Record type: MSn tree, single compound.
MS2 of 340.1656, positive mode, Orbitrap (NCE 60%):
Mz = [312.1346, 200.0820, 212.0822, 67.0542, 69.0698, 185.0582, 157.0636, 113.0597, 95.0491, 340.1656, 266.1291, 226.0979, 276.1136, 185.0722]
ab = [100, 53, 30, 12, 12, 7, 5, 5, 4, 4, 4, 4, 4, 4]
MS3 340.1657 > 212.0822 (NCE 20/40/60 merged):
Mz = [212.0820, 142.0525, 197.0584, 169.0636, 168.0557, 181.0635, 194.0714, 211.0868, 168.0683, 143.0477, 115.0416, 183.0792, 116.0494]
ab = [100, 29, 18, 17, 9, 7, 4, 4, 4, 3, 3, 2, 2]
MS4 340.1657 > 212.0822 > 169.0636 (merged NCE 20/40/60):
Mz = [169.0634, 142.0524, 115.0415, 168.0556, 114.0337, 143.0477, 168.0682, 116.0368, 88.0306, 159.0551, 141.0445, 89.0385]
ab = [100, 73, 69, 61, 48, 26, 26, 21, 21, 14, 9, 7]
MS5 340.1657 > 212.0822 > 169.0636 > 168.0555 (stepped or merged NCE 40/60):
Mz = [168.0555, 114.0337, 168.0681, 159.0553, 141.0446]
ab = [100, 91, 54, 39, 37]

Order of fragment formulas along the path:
C19H22N3O3+ -(C7H12O2)-> C12H10N3O+ -(C2H3O)-> C10H7N3+ -(H)-> C10H6N3+
1. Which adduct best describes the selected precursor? [M+H]+
2. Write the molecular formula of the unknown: C19H21N3O3
3. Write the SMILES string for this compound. C(C)OC(=O)C1CCN(c2c(C#N)cnc3cc(OC)ccc23)CC1
